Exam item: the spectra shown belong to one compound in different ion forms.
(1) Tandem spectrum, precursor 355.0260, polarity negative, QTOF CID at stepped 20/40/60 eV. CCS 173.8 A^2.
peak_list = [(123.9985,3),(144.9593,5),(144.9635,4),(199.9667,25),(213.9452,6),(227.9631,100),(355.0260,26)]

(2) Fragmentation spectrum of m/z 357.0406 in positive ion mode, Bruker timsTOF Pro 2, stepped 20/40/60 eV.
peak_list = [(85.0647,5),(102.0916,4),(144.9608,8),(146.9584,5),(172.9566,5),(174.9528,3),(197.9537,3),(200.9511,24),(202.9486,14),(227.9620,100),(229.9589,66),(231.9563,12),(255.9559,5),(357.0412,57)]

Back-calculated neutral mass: 356.0333 from 355.0260 as [M-H]-, 356.0333 from 357.0406 as [M+H]+.
- Which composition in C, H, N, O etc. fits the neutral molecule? C15H14Cl2N2O4
- What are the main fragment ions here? from the [M-H]- precursor, 227.9631 C9H4Cl2NO2-, 199.9667 C8H4Cl2NO-, 144.9635 C6H3Cl2-
- Top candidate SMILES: O=C(CN1C(=O)c2cc(Cl)c(Cl)cc2C1=O)NCC1CCOC1
- Can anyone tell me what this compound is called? 2-(5,6-dichloro-1,3-dioxo-2,3-dihydro-1H-isoindol-2-yl)-N-[(oxolan-3-yl)methyl]acetamide
